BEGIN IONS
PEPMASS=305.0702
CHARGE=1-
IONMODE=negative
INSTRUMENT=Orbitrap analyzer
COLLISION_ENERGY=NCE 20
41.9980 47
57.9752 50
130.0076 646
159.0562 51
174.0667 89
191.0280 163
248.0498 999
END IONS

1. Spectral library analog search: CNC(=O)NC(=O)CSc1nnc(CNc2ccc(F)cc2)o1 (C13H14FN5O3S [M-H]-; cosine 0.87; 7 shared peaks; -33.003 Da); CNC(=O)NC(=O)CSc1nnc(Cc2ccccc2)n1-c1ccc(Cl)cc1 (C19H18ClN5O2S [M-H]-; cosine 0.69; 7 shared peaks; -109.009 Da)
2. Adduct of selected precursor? [M-H]-
3. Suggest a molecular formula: C13H14N4O3S
4. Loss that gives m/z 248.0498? C2H3NO
5. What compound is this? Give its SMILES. CNC(=O)NC(=O)CSc1nnc(Cc2ccccc2)o1
